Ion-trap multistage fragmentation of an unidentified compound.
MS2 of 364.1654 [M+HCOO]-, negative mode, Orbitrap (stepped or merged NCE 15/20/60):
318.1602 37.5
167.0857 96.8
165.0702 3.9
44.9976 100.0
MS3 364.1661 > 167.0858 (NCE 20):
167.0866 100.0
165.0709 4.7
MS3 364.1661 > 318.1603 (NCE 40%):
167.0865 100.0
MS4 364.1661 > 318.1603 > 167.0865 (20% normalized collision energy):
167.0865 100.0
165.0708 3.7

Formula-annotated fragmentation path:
C21H22N3O3- -(C8H11N3O3)-> C13H11-
C21H22N3O3- -(CH2O2)-> C20H20N3O- -(C7H9N3O)-> C13H11-
- Proposed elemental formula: C20H21N3O
- Tentative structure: O=C(NCCCn1ccnc1)C(c1ccccc1)c1ccccc1
